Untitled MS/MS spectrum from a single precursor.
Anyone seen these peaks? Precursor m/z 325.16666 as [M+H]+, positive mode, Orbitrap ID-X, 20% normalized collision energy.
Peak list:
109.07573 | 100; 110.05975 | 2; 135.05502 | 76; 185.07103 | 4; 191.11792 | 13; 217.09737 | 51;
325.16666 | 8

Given [M+H]+, one obtains M = 325.16666 - 1.0073 = 324.1594 Da.
There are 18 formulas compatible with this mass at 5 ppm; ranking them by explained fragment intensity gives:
C18H20N4O2 +2.3 ppm, 100%
C15H21FN4O3 -1.2 ppm, 98%
C16H25N2O3P -2.8 ppm, 98%
Best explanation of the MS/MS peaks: C18H20N4O2 (+2.3 ppm, RDBE 11).
Identify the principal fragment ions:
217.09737 C12H13N2O2+, loss of C6H8N2
191.11792 C11H15N2O+, loss of C7H6N2O
185.07103 C11H9N2O+, loss of C7H12N2O
135.05502 C7H7N2O+, loss of C11H14N2O
109.07573 C6H9N2+, loss of C12H12N2O2
Assigned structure COCCn1cc(NC(=O)NCc2ccccn2)c2ccccc21; molecular formula C18H20N4O2.
